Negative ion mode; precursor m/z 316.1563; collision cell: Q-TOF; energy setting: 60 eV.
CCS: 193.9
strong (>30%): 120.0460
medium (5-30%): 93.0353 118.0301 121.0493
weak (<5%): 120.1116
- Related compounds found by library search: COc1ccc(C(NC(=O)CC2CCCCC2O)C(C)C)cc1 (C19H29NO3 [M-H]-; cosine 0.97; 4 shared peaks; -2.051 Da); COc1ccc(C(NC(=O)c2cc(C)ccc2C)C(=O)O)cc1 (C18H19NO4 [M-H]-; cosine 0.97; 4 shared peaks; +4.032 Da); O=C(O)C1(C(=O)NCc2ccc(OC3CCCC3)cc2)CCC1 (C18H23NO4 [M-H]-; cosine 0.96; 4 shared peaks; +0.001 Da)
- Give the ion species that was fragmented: [M-H]-
- Best-fit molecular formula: C18H23NO4
- What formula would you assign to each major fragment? 120.0460 C7H6NO-; 118.0301 C7H4NO-; 93.0353 C6H5O-
- functional_groups: carboxylic acid; amide; benzene ring
- What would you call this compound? 1-({[4-(cyclohexyloxy)phenyl]methyl}carbamoyl)cyclopropane-1-carboxylic acid
- Resolved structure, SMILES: O=C(O)C1(C(=O)NCc2ccc(OC3CCCCC3)cc2)CC1
